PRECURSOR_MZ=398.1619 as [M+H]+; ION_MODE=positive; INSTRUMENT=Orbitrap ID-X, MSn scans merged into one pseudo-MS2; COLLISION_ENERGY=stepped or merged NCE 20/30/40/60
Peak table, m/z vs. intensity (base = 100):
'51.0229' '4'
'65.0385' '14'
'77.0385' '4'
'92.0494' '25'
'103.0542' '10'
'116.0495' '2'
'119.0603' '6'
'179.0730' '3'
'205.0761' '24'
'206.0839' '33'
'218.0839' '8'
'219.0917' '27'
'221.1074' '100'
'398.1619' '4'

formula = C23H19N5O2
fragments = 221.1074 C15H13N2+; 219.0917 C15H11N2+; 103.0542 C8H7+
smiles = O=C(NC(Cc1ccccc1)c1nc2ccccc2[nH]1)c1cc(-c2ccco2)[nH]n1
